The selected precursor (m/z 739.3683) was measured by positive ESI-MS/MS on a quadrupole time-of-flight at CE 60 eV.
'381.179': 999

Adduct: [2M+Na]+
Formula: C20H26N2O4
Fragments: 381.179 C20H26N2NaO4+
